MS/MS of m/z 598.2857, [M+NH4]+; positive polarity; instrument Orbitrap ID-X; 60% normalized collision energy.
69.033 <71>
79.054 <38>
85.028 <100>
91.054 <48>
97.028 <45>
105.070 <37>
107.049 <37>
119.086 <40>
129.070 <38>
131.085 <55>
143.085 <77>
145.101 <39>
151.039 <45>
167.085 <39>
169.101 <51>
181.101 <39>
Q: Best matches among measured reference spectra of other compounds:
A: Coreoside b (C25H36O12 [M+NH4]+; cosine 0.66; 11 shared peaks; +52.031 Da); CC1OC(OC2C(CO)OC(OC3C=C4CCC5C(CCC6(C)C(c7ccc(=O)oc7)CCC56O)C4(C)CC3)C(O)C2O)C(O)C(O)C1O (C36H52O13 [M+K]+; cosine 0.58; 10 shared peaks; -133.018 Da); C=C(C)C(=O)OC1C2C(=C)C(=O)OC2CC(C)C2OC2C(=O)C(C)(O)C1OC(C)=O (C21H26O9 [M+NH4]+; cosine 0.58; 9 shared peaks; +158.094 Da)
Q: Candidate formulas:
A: C29H40O12 (-0.2 ppm), C20H42FN4O12P (-0.4 ppm), C29H44Cl2F2O5 (-2.6 ppm), C19H38F6N4O9 (-4.2 ppm); 260 CHNOPSFCl formulas within 5 ppm
Q: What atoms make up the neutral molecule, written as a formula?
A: C29H40O12
Q: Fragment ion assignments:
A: 143.085 C11H11+; 85.028 C4H5O2+; 69.033 C4H5O+
Q: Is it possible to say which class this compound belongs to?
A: Steroidal glycosides
Q: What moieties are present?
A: alcohol, glycoside, epoxide, steroid-type tetracycle
Q: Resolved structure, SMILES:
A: CC12CCC3C(CCC4(OC5OC(CO)C(O)C(O)C5O)C5OC5CCC34O)C1(O)CC(O)C2c1ccc(=O)oc1
